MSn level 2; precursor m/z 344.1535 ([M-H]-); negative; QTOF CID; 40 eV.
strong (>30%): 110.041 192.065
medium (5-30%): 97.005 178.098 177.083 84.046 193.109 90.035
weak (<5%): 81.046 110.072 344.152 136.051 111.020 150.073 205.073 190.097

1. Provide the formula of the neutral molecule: C17H20FN5O2
2. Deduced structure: Cn1cc(CNC(=O)NC2CCCN(c3cccc(F)c3)C2=O)cn1
